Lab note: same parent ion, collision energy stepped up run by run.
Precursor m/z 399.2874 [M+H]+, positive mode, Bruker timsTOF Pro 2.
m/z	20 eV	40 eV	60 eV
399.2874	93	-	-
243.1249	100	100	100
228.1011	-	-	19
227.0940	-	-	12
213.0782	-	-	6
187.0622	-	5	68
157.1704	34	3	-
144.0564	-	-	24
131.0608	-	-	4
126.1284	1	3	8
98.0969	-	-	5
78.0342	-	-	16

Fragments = 243.1249 C13H15N4O+; 228.1011 C12H12N4O+; 227.0940 C12H11N4O+; 187.0622 C9H7N4O+; 157.1704 C9H21N2+; 144.0564 C8H6N3+; 78.0342 C5H4N+
Formula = C22H34N6O
Smiles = CN(CCC1CCCCN1C)C(=O)Nc1cc(C(C)(C)C)nn1-c1ccccn1
Name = 3-[3-tert-butyl-1-(pyridin-2-yl)-1H-pyrazol-5-yl]-1-methyl-1-[2-(1-methylpiperidin-2-yl)ethyl]urea
